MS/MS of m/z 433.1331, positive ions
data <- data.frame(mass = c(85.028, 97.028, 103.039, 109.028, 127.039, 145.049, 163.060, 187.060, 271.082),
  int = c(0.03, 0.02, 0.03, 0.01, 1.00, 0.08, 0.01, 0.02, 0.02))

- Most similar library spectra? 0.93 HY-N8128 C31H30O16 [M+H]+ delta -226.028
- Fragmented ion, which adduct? [M+H]+
- Monoisotopic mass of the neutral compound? 432.1268
- Elemental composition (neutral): C18H24O12
- Exercise: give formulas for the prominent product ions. 145.049 C6H9O4+, 127.039 C6H7O3+, 103.039 C4H7O3+, 85.028 C4H5O2+
- Identify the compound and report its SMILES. Cc1occc(=O)c1OC1OC(COC(=O)CC(C)(O)CC(=O)O)C(O)C(O)C1O
- What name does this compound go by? Licoagroside B
- Which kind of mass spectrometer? Orbitrap ID-X
- Collision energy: NCE 20
